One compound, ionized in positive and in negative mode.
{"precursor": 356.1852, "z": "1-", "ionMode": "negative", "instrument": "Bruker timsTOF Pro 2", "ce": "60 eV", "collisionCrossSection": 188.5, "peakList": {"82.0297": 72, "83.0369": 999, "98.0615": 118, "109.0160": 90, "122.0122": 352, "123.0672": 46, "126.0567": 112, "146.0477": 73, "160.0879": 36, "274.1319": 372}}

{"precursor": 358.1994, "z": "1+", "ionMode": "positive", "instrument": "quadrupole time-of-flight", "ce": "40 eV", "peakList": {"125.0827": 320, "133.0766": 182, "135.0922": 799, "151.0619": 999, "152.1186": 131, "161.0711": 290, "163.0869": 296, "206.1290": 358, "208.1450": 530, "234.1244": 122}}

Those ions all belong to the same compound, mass 357.1925 from 356.1852 as [M-H]-, 357.1921 from 358.1994 as [M+H]+.
formula	C17H23N7O2
fragments	from the [M-H]- precursor, 126.0567 C6H8NO2-, 109.0160 C3HN4O-, 98.0615 C5H8NO-, 83.0369 C2H3N4-, 82.0297 C4H4NO-
smiles	CCN1C(=O)CC(C(=O)Nc2nncn2C2CC2)C1c1cnn(C)c1C
